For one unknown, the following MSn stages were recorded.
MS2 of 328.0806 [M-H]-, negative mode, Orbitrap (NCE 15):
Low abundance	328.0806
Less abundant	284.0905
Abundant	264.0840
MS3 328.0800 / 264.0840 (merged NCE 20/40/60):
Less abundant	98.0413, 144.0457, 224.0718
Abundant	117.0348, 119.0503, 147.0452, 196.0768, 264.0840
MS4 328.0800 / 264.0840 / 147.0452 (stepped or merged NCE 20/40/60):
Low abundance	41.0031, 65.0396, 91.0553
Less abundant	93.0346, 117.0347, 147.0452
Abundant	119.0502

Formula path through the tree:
C15H13F3NO4-, minus CHFO2 gives C14H12F2NO2-, minus C5H5F2N gives C9H7O2-
1. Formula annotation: C15H14F3NO4
2. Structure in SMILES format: O=C(C1COc2ccccc21)N1CCC(C(=O)O)(C(F)(F)F)C1
3. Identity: 1-(2,3-dihydro-1-benzofuran-3-carbonyl)-3-(trifluoromethyl)pyrrolidine-3-carboxylic acid
